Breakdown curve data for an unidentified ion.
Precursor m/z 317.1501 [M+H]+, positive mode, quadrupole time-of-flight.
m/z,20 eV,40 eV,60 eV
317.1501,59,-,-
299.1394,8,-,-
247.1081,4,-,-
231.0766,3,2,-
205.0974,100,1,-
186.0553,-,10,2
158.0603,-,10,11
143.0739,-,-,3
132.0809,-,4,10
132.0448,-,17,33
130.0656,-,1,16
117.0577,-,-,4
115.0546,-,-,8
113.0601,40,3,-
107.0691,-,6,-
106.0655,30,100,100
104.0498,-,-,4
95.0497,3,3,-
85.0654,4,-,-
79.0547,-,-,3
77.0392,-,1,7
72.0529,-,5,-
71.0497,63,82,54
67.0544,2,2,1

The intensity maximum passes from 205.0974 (C11H13N2O2+) at low energy to 106.0655 (C7H8N+) at high energy.
Identify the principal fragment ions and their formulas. 205.0974 C11H13N2O2+; 186.0553 C11H8NO2+; 158.0603 C10H8NO+; 132.0809 C9H10N+; 132.0448 C8H6NO+; 130.0656 C9H8N+; 113.0601 C6H9O2+; 106.0655 C7H8N+
Molecular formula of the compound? C17H20N2O4
Putative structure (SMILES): O=C1CC(Cc2ccc(NC(=O)CC3CCCO3)cc2)C(=O)N1
